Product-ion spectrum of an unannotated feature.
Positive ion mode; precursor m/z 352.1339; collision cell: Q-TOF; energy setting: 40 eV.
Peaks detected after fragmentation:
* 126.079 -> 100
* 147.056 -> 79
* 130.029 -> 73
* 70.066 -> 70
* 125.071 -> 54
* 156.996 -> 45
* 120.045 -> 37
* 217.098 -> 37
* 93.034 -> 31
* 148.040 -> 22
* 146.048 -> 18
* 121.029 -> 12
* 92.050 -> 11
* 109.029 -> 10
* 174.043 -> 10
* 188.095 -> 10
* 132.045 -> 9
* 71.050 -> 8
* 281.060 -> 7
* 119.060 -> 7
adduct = [M+H]+
formula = C16H21N3O4S
smiles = CC(C)c1nnc(COc2ccc(S(=O)(=O)N3CCCC3)cc2)o1
